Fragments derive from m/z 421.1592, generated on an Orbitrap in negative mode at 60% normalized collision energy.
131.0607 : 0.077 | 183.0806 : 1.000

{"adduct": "[M+HCOO]-", "neutral_mass": "376.1609", "candidate_formulas": "C23H24N2OS (+0.2 ppm), C14H30ClFN2O4S (+3.0 ppm), C17H26ClF5O (+4.7 ppm); 51 CHNOPSFCl formulas within 5 ppm", "formula": "C23H24N2OS", "smiles": "Cc1ccccc1NC(S)=NCCOc1ccccc1Cc1ccccc1"}
